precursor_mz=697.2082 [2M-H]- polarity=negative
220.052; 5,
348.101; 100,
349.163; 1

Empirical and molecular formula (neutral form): C18H20ClNO4
Major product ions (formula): 348.101 C18H19ClNO4-, 220.052 C12H11ClNO-
Structure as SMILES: O=C(O)CN(C(=O)C1C2Cc3c(Cl)cccc3C21)C1CCOCC1
MS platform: Bruker timsTOF Pro 2
Energy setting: 40 eV
CCS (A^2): 254.3
